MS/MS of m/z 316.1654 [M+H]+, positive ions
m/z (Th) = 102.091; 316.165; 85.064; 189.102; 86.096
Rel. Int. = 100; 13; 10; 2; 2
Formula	C17H21N3O3
Precursor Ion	C17H22N3O3+
Fragments	102.091 C5H12NO+, 85.064 C5H9O+
Smiles	O=C(NCC1CCCO1)Nc1cc2c3c(c1)CCN3C(=O)CC2
Instrument	Orbitrap ID-X
Collision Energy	20% (normalized)
